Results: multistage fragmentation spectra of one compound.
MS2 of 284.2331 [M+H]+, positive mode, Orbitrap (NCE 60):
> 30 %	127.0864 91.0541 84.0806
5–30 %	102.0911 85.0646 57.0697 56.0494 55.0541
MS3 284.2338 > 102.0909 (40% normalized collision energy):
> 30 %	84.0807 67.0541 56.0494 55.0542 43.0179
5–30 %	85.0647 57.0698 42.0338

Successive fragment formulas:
C15H30N3O2+ -(C10H18N2O)-> C5H12NO+
{"formula": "C15H29N3O2", "smiles": "CC(C)(C)N1CCC(NC(=O)NCC2CCCO2)CC1"}
